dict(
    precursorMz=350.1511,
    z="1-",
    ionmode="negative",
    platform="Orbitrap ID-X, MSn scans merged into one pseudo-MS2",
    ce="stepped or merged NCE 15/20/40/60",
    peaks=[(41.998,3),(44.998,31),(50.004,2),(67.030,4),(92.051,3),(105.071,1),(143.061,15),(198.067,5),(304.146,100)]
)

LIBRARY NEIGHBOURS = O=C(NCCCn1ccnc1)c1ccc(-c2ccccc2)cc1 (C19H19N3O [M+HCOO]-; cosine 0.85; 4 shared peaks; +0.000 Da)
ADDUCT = [M+HCOO]-
NEUTRAL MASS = 305.1528
FORMULA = C19H19N3O
NEUTRAL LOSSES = CH2O2 (formic acid from the adduct) to 304.146
GROUPS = amide, benzene ring, imidazole
SMILES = Cc1ccc(C)c(C(=O)NCc2ccc(-n3ccnc3)cc2)c1
NAME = N-{[4-(1H-IMIDAZOL-1-YL)PHENYL]METHYL}-2,5-DIMETHYLBENZAMIDE
